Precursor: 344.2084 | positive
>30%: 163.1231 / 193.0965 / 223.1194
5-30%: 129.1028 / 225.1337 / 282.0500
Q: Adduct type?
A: [M+H]+
Q: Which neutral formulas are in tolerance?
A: C18H25N5O2 (+0.9 ppm), C17H30ClN3O2 (-4.5 ppm), C13H25F4N5O (+4.7 ppm), C13H31FN3O4P (-7.3 ppm); 28 CHNOPSFCl formulas within 10 ppm
Q: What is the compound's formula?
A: C18H25N5O2
Q: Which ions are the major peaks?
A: 225.1337 C10H17N4O2+, 223.1194 C10H15N4O2+, 163.1231 C10H15N2+
Q: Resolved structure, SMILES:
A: Cc1noc(C(NC(=O)N2CCN(C)c3ccccc3C2)C(C)C)n1
Q: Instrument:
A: Bruker timsTOF Pro 2
Q: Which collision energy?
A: 20 eV
Q: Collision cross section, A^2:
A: 253.7
